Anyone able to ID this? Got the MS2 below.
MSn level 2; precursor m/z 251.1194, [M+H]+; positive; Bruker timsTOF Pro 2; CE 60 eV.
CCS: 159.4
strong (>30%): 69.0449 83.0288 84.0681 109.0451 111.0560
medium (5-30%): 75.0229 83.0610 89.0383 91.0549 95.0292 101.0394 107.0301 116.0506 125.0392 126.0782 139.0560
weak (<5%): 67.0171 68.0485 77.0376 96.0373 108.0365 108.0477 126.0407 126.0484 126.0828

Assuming [M+H]+, subtracting the adduct gives 251.1194 - 1.0073 = 250.1121 Da for the neutral.
Even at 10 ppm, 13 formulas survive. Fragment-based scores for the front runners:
C13H15FN2O2 +1.5 ppm, 99%
C10H16F2N2O3 -3.1 ppm, 87%
C6H12F2N8O +7.6 ppm, 96%
Fragment-based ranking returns C13H15FN2O2; error = +1.5 ppm, RDBE = 7.
Fragment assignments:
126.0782 C6H10N2O+, loss of C7H6FO
109.0451 C7H6F+, loss of C6H10N2O2; fluorobenzyl
95.0292 C6H4F+, loss of C7H12N2O2
89.0383 C7H5+, loss of C6H11FN2O2
84.0681 C4H8N2+, loss of C9H8FO2
83.0610 C4H7N2+, loss of C9H9FO2
83.0288 C5H4F+, loss of C8H12N2O2
75.0229 C6H3+, loss of C7H13FN2O2
69.0449 C3H5N2+, loss of C10H11FO2
Bond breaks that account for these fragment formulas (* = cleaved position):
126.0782 *Cc1nnc(C(C)C)o1
109.0451 *c1ccc(F)cc1C
95.0292 *c1ccc(F)cc1*
89.0383 *c1ccc(*)c(C)c1
Our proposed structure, Cc1cc(F)ccc1OCc1nnc(C(C)C)o1, matches the formula C13H15FN2O2.
